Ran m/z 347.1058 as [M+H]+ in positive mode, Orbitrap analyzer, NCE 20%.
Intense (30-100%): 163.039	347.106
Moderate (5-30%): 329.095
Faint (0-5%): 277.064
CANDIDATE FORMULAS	C17H18N2O4S (-0.6 ppm), C11H24Cl2N4O2S (-3.4 ppm), C14H19FN2O5S (-3.9 ppm); 48 CHNOPSFCl formulas within 5 ppm
FORMULA	C17H18N2O4S
FRAGMENTS	329.095 C17H17N2O3S+, 277.064 C13H13N2O3S+, 163.039 C9H7O3+
SMILES	n1cc(CC2CCCO2)sc1NC(=O)c1cccc(CC(=O)O)c1
